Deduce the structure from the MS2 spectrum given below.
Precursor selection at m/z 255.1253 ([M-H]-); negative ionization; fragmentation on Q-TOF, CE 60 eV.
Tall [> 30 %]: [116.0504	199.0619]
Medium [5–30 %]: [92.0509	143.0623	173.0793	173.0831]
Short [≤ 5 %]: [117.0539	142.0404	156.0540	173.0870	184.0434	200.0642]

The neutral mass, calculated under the [M-H]- assumption, is 255.1253 + 1.0073 = 256.1326 Da.
Of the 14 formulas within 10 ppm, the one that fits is C14H16N4O (+0.6 ppm, RDBE 9).
Going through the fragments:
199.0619 C10H7N4O-, loss of C4H8
173.0831 C9H9N4-, loss of C5H6O
143.0623 C9H7N2-, loss of C5H8N2O
142.0404 C8H4N3-, loss of C6H11NO
92.0509 C6H6N-, loss of C8H9N3O
Answer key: 1-methyl-N-[3-(2-methylpyridin-4-yl)-1H-pyrazol-5-yl]cyclopropane-1-carboxamide (C14H16N4O); SMILES Cc1cc(-c2cc(NC(=O)C3(C)CC3)[nH]n2)ccn1
